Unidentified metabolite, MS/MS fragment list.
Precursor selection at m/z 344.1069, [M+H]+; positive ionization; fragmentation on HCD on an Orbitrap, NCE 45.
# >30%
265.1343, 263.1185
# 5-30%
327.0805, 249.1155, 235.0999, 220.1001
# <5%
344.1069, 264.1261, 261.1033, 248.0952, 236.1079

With [M+H]+ as the ion type, we get M = 344.1069 - 1.0073 = 343.0996.
With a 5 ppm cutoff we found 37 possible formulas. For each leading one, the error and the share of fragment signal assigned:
C9H19ClFN7O2S +0.8 ppm, 96%
C17H17N3O3S +1.6 ppm, 100%
C9H18F5N3O3S +2.1 ppm, 100%
Rather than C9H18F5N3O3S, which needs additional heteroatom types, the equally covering C17H17N3O3S is selected (+1.6 ppm, RDBE 11).
Fragment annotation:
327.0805 C17H15N2O3S+, loss of ammonia (H3N)
265.1343 C17H17N2O+, loss of HNO2S
263.1185 C17H15N2O+, loss of H3NO2S
249.1155 C17H15NO+, loss of H3N2O2S
235.0999 C16H13NO+, loss of CH5N2O2S
Substructures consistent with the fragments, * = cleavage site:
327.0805 *S(=O)(=O)NCc1ccc(-c2ccnc3cc(OC)ccc23)cc1
265.1343 *NCc1ccc(-c2ccnc3cc(OC)ccc23)cc1
263.1185 *NCc1ccc(-c2ccnc3cc(OC)ccc23)cc1
249.1155 *Cc1ccc(-c2ccnc3cc(OC)ccc23)cc1
Spectrum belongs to Enpp-1-IN-1 (C17H17N3O3S); structure given as COc1ccc2c(-c3ccc(CNS(N)(=O)=O)cc3)ccnc2c1.
